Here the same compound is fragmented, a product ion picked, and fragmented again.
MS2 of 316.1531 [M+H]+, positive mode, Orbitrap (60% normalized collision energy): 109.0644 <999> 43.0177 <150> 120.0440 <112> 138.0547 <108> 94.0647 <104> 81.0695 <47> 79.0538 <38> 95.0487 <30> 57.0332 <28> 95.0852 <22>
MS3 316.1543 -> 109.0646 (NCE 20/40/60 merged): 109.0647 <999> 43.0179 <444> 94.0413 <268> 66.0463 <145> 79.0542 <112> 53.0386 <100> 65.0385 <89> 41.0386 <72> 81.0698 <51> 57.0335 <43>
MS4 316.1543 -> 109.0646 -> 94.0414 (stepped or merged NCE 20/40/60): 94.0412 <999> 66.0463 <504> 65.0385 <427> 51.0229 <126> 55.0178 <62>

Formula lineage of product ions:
C18H22NO4+ -(C11H13NO3)-> C7H9O+ -(CH3)-> C6H6O+
1. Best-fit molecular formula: C18H21NO4
2. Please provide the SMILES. c1(C(=O)OCC)ccc(NC(=O)CCc2ccc(CC)o2)cc1
